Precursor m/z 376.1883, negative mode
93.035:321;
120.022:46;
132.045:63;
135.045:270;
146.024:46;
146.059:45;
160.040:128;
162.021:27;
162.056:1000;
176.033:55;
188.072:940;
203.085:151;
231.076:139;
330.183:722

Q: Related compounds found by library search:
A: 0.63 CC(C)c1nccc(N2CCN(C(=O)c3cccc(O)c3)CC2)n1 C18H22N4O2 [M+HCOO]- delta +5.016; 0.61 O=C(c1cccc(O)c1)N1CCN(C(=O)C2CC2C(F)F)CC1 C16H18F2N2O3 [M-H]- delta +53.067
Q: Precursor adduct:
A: [M+HCOO]-
Q: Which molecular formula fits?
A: C18H25N3O3
Q: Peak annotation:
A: 330.183 C18H24N3O3-; 231.076 C12H11N2O3-; 203.085 C11H11N2O2-; 188.072 C11H10NO2-; 162.056 C9H8NO2-; 160.040 C9H6NO2-; 135.045 C8H7O2-; 93.035 C6H5O-
Q: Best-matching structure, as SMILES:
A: CC1CCN(C(=O)N2CCN(C(=O)c3cccc(O)c3)CC2)CC1
Q: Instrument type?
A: Bruker timsTOF Pro 2
Q: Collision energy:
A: 60 eV
Q: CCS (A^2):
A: 192.4
